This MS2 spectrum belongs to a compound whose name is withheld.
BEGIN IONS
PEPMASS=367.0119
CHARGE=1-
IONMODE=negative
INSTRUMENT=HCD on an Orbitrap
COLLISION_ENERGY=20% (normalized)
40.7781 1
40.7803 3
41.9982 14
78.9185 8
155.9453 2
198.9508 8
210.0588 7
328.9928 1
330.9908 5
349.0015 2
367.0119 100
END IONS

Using [M-H]-, the arithmetic 367.0119 + 1.0073 gives 368.0192 Da for M.
Elemental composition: C15H17BrN2O2S, -0.6 ppm, RDBE 8.
Main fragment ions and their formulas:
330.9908 C15H12BrN2S-, loss of two waters (H4O2)
210.0588 C10H12NO2S-, loss of C5H4BrN
198.9508 C6H4BrN2O-, loss of C9H12OS
78.9185 Br-, loss of C15H16N2O2S; bromide
41.9982 CNO-, loss of C14H16BrNOS; cyanate
Bond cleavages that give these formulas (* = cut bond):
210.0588 *C(=O)NCCC(CCO)c1cccs1
198.9508 *NC(=O)c1cncc(Br)c1
Spectrum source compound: O=C(NCCC(CCO)c1cccs1)c1cncc(Br)c1, C15H17BrN2O2S.
